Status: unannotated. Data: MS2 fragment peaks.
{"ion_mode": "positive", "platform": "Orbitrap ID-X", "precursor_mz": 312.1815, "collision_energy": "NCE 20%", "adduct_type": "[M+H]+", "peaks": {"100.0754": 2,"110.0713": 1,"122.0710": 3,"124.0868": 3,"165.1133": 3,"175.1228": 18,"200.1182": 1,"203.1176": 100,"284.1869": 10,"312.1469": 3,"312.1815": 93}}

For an [M+H]+ ion, the uncharged species has mass 312.1815 - 1.0073 = 311.1742 Da.
5 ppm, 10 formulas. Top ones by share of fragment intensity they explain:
C17H21N5O -1.2 ppm, 100%
C9H23ClFN9 -2.2 ppm, 13%
C14H22FN5O2 -4.9 ppm, 92%
Fragment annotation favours C17H21N5O, with a -1.2 ppm error and RDBE of 10.
How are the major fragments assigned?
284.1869 C16H22N5+, loss of carbon monoxide (CO)
203.1176 C12H15N2O+, loss of C5H7N3
175.1228 C11H15N2+, loss of C6H7N3O
Parts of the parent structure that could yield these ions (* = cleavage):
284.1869 *CN(CCN(*)Cc1ccccc1)Cc1nnc2n1CCC2
203.1176 *CN1CCN(Cc2ccccc2)C(=O)C1
Everything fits n1nc(CN2CCN(Cc3ccccc3)C(=O)C2)n2c1CCC2, a C17H21N5O molecule.
